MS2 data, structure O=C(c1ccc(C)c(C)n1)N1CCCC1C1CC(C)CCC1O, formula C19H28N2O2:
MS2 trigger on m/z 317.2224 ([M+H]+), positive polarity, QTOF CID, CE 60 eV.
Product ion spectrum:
major: 77.0393 [C6H5+], 79.0549 [C6H7+], 106.0657 [C7H8N+]
moderate: 91.0548 [C7H7+], 93.0705 [C7H9+]
minor: 81.0706 [C6H9+], 95.0861 [C7H11+], 105.0705 [C8H9+], 107.0859 [C8H11+], 124.0762 [C7H10NO+]
